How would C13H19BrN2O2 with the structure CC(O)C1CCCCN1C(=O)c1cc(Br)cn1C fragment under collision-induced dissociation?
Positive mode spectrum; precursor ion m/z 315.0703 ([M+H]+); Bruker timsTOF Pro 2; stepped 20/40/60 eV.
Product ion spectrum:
data <- data.frame(mz = c(315.0705, 297.0604, 185.9553, 157.9603, 156.1021, 130.9494, 112.1123, 95.0856, 84.0807, 79.0416, 78.0340),
  intensity = c(18, 16, 100, 18, 3, 10, 47, 2, 4, 16, 12),
  assignment = c("C13H20BrN2O2+", "C13H18BrN2O+", "C6H5BrNO+", "C5H5BrN+", "C8H14NO2+", NA, "C7H14N+", "C7H11+", "C5H10N+", "C5H5N+", "C5H4N+"))
